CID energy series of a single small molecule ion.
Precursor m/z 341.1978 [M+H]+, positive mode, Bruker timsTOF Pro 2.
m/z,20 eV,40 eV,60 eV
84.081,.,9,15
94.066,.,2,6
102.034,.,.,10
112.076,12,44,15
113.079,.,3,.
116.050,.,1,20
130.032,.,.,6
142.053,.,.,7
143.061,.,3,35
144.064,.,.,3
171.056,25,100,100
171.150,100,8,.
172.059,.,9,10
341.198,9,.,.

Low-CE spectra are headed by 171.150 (C9H19N2O+); high-CE spectra are headed by 171.056 (C10H7N2O+).
Question: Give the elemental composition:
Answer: C19H24N4O2
Question: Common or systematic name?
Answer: 1-[2-(1H-imidazol-2-yl)benzoyl]-N-propylpiperidine-4-carboxamide
Question: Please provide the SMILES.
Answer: CCCNC(=O)C1CCN(C(=O)c2ccccc2-c2ncc[nH]2)CC1
